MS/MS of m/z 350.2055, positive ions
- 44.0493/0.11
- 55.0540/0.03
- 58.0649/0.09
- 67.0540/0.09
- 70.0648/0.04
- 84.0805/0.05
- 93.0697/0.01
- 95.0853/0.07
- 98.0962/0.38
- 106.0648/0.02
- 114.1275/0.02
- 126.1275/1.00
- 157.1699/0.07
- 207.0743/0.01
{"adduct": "[M+H]+", "formula": "C16H26F3N3O2", "diagnostic_ions": "84.0805 = tetrahydropyridinium (piperidine type)", "groups": "amide, lactam, tertiary amine, piperidine, trifluoromethyl", "smiles": "CN(CCC1CCCCN1C)C(=O)C1CCC(C(F)(F)F)NC1=O", "instrument": "Orbitrap ID-X", "collision_energy": "NCE 60"}
